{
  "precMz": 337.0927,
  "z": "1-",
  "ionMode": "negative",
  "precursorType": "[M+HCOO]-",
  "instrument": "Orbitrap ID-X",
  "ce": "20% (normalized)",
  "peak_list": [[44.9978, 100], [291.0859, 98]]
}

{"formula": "C15H16O6", "np_class": "Shikimates and Phenylpropanoids > Coumarins > Isocoumarins", "smiles": "COc1cc(O)c2c(c1)C1=CC(O)C(O)CC1(C)OC2=O", "name": "Altenuene"}
